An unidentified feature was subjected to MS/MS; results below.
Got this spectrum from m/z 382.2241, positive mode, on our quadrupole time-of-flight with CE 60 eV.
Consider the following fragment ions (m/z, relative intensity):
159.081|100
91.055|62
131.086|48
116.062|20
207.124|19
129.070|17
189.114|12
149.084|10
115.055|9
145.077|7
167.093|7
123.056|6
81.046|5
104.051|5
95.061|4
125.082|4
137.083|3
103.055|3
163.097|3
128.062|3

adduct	[M+H]+
precursor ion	C21H28N5O2+
fragments	207.124 C10H15N4O+; 159.081 C11H11O+; 131.086 C10H11+; 116.062 C9H8+; 91.055 C7H7+
formula	C21H27N5O2
smiles	CNc1cc(N2CC(O)CC2CNC(=O)c2ccc3c(c2)CCCC3)ncn1
